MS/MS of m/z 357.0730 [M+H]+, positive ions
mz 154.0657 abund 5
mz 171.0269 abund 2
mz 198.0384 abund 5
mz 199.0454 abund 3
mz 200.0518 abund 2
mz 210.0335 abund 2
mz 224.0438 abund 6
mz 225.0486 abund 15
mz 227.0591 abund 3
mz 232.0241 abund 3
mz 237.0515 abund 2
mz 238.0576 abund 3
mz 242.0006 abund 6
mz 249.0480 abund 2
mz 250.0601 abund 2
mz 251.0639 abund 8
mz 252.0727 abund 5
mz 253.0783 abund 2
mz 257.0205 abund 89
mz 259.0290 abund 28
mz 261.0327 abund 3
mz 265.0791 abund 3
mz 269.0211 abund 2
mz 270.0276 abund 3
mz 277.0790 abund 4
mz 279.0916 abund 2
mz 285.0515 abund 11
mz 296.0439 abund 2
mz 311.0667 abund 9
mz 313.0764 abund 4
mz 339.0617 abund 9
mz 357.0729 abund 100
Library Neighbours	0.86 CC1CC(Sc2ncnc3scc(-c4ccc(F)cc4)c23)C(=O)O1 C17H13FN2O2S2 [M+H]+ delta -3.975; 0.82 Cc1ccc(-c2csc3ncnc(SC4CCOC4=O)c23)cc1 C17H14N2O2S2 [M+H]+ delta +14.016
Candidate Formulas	C15H17O8P (-1.1 ppm), C18H16N2O2S2 (+1.1 ppm), C23H10F2O2 (+2.4 ppm); 145 CHNOPSFCl formulas within 10 ppm
Formula	C18H16N2O2S2
Fragments	339.0617 C18H15N2OS2+; 311.0667 C17H15N2S2+; 285.0515 C15H13N2S2+; 257.0205 C13H9N2S2+; 225.0486 C13H9N2S+; 224.0438 C10H12N2S2+
Neutral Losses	H2O (water) to 339.0617, CH2O2 (formic acid (or H2O + CO)) to 311.0667
Groups	lactone; thioether; benzene ring; thiophene; pyrimidine
Name	5-methyl-3-{[5-(4-methylphenyl)thieno[2,3-d]pyrimidin-4-yl]sulfanyl}oxolan-2-one
Smiles	Cc1ccc(-c2csc3ncnc(SC4CC(C)OC4=O)c23)cc1
Instrument	Bruker timsTOF Pro 2
Collision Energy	stepped 20/40/60 eV
Ccs	177.8
